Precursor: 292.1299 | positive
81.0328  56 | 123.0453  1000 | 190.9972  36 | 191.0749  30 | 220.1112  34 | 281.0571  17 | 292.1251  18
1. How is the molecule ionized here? [M+H]+
2. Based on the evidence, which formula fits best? C14H17N3O4
3. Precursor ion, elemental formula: C14H18N3O4+
4. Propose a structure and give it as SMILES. Cc1cc(C(=O)N2CCOCC2c2nnc(C)o2)c(C)o1
5. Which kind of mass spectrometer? Bruker timsTOF Pro 2
6. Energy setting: stepped 20/40/60 eV
7. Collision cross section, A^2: 164.7
